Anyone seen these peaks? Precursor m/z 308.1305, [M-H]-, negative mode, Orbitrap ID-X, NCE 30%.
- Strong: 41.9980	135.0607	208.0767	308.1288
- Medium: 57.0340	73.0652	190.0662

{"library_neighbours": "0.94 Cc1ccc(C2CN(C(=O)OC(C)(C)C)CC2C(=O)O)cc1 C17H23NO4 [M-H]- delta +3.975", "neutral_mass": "309.1376", "formula": "C16H20FNO4", "rdbe": "7", "class": "Phenylpyrrolidines", "smiles": "C(=O)(OC(C)(C)C)N1CC(C(=O)O)C(c2cccc(F)c2)C1"}
